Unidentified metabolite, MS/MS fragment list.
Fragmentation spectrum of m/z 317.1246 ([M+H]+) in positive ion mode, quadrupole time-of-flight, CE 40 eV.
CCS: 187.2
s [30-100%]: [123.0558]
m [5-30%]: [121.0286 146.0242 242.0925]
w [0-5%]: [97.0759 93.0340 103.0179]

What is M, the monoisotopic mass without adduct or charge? 316.1172
Which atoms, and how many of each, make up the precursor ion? C15H17N4O4+
Which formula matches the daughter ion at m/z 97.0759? C5H9N2+
What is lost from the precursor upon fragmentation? C2H5NO2 (glycine) to 242.0925
Write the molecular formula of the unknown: C15H16N4O4
Functional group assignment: carboxylic acid; amide; benzene ring; pyrazole
Suggested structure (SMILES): Cc1cc(C(=O)Nc2ccc(C(=O)NCC(=O)O)cc2)n(C)n1
